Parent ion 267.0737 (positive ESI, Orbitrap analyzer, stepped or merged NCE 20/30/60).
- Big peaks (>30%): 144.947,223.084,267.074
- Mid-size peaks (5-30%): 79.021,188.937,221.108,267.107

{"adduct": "[M+Na]+", "candidate_formulas": "C11H14F2N2S (-0.4 ppm), C13H12N2O3 (-1.3 ppm), C9H16F3O2P (+2.0 ppm), C8H12F4N2O2 (+4.1 ppm), C6H18ClN4O2P (-4.6 ppm); 9 CHNOPSFCl formulas within 5 ppm", "formula": "C13H12N2O3", "smiles": "O=C(O)c1nc(-c2ccccc2)n2c1COCC2"}
